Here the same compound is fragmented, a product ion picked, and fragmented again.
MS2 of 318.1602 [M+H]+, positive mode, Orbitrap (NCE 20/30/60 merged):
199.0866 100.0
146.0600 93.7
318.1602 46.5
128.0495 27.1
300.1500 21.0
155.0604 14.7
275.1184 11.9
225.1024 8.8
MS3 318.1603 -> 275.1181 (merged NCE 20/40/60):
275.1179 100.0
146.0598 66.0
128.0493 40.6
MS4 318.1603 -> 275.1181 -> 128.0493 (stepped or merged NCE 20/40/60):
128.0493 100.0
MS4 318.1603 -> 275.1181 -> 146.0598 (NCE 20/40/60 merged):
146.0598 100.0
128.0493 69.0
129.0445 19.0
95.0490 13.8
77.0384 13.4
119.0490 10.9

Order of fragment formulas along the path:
C20H20N3O+ -(C2H5N)-> C18H15N2O+ -(C9H9NO)-> C9H6N+
C20H20N3O+ -(C2H5N)-> C18H15N2O+ -(C9H7N)-> C9H8NO+
What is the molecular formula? C20H19N3O
Elucidated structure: c1cccc2nc(C(=O)N3CCN(c4ccccc4)CC3)ccc12
